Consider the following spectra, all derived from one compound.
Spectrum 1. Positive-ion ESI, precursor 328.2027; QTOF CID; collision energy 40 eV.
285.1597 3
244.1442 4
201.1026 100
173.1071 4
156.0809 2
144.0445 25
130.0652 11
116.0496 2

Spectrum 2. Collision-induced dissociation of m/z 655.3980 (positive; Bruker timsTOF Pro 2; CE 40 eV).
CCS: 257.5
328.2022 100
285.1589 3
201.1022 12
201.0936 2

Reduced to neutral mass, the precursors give 327.1954 from 328.2027 as [M+H]+; 327.1954 from 655.3980 as [2M+H]+.
{"formula": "C19H25N3O2", "fragments": "from the [M+H]+ precursor, 244.1442 C14H18N3O+, 201.1026 C12H13N2O+, 173.1071 C11H13N2+, 144.0445 C9H6NO+, 130.0652 C9H8N+", "smiles": "NCCCn1ccc2cc(C(=O)N3CCOCC34CCC4)ccc21"}
